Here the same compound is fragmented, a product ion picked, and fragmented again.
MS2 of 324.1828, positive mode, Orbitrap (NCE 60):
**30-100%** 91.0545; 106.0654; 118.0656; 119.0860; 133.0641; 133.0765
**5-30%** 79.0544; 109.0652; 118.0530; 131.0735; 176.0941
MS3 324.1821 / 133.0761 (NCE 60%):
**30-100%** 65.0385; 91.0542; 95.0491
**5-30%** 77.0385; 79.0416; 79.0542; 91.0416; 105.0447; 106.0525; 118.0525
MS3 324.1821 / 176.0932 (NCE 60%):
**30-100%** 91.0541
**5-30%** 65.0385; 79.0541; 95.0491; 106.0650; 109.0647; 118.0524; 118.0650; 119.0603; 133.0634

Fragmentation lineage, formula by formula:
C18H22N5O+, minus C10H12O gives C8H10N5+
Adduct: [M+H]+
Formula: C18H21N5O
Smiles: Cc1ccc(-n2nnnc2NCC(O)c2cc(C)cc(C)c2)cc1
